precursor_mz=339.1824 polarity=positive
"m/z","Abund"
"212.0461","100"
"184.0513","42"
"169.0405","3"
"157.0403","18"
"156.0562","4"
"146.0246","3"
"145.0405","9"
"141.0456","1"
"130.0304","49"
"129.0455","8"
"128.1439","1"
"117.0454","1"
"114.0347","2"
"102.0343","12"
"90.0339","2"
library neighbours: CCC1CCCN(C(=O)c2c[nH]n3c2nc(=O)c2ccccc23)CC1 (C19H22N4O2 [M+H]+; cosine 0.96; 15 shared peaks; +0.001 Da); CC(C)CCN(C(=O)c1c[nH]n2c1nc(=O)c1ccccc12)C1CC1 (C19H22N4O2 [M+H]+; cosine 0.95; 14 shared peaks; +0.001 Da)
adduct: [M+H]+
candidate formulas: C19H22N4O2 (+2.5 ppm), C9H23FN10OS (-2.9 ppm), C11H26N6O4S (+4.4 ppm), C18H26O6 (+6.5 ppm); 38 CHNOPSFCl formulas within 10 ppm
formula: C19H22N4O2
fragments: 212.0461 C11H6N3O2+, 184.0513 C10H6N3O+, 169.0405 C10H5N2O+, 156.0562 C9H6N3+
smiles: C1C(C)CCCC(C)N1C(=O)c1c[nH]n2c1nc(=O)c1ccccc12
instrument: Bruker timsTOF Pro 2
collision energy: 60 eV
ccs: 179.3
